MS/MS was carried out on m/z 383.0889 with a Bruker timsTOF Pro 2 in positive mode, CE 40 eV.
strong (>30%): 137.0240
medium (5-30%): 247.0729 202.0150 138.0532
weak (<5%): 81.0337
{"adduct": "[M+H]+", "formula": "C14H17F3N2O5S", "smiles": "CN(C)S(=O)(=O)C1CN(C(=O)c2c(O)cccc2O)CC1C(F)(F)F"}
